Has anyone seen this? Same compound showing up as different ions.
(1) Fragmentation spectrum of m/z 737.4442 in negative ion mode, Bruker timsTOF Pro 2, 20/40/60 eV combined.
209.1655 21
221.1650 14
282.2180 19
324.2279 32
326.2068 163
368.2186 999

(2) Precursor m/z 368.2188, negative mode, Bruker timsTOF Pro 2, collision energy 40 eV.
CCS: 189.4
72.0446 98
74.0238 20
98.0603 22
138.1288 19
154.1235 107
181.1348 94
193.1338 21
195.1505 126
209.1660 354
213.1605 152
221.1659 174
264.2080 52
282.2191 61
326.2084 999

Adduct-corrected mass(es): 369.2257 from 737.4442 as [2M-H]-; 369.2261 from 368.2188 as [M-H]-.
Deduce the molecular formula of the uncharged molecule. C18H31N3O5. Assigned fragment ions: from the [M-H]- precursor, 326.2084 C16H28N3O4-, 221.1659 C13H21N2O-, 213.1605 C11H21N2O2-, 209.1660 C12H21N2O-, 195.1505 C11H19N2O-. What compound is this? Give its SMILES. CC(=O)N(CC(=O)O)CC1CN(CC(=O)NC2CCC(C)CC2)CCO1.
